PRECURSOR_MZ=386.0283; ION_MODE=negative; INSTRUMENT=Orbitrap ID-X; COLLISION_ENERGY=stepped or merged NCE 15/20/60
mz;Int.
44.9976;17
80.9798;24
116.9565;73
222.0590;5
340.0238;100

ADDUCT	[M+HCOO]-
CANDIDATE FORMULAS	C9H13Cl2N5O5 (+2.1 ppm), C16H11N3O2S2 (+2.4 ppm), C15H16ClNO2S2 (-2.9 ppm), C15H8ClN5O3 (-4.3 ppm); 58 CHNOPSFCl formulas within 5 ppm
FORMULA	C15H16ClNO2S2
FRAGMENTS	340.0238 C15H15ClNO2S2-, 222.0590 C11H12NO2S-, 116.9565 C4H2ClS-, 80.9798 C4HS-
RDBE	8
GROUPS	amide, thiophene, aryl chloride
SMILES	O=C(NCC1(c2ccsc2)CCOCC1)c1ccc(Cl)s1
